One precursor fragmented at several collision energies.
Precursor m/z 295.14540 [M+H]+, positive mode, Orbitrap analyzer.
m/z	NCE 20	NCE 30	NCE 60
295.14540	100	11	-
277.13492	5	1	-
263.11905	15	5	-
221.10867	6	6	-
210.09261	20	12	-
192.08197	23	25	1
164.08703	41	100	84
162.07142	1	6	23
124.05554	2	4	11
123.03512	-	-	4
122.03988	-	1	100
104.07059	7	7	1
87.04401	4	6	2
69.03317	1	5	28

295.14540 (C15H20FN2O3+) dominates at low energy and 122.03988 (C7H5FN+) at high energy.
FORMULA: C15H19FN2O3
SMILES: COC(=O)CCNC(=O)C1CCN(c2ccccc2F)C1
